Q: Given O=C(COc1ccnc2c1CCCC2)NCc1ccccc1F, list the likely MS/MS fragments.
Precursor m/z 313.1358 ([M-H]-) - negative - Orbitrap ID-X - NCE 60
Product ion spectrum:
Tall (over 30%): [148.0759 [C9H10NO-],162.0915 [C10H12NO-]]
Medium (5 to 30%): [146.0603 [C9H8NO-],147.0681 [C9H9NO-],120.0811 [C8H10N-],134.0966 [C9H12N-],106.0656 [C7H8N-]]
Short (up to 5%): [134.0603 [C8H8NO-],120.0449 [C7H6NO-],160.0761 [C10H10NO-],162.0552 [C9H8NO2-]]
